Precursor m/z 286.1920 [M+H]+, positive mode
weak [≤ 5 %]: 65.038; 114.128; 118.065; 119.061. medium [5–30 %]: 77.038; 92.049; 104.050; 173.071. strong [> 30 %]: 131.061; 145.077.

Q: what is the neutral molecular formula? C17H23N3O. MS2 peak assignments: 145.077 C9H9N2+, 131.061 C8H7N2+, 104.050 C7H6N+, 92.049 C6H6N+, 77.038 C6H5+. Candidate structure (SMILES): CCC1CCCCN1C(=O)CCc1nc2ccccc2[nH]1. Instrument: Bruker timsTOF Pro 2. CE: 60 eV. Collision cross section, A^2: 172.0.
